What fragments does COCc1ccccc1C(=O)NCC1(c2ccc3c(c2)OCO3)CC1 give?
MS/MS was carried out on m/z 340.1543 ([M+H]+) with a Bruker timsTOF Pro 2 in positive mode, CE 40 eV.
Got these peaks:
(89.0388,7) "C7H5+";(91.0544,16) "C7H7+";(115.0548,7) "C9H7+";(116.0516,5) "C8H6N+";(117.0703,26) "C9H9+";(119.0497,22) "C8H7O+";(134.0605,27) "C8H8NO+";(135.0445,9) "C8H7O2+";(145.0655,22) "C10H9O+";(147.0445,100) "C9H7O2+";(149.0602,50) "C9H9O2+";(175.0759,7) "C11H11O2+"
Ion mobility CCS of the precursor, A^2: 179.2
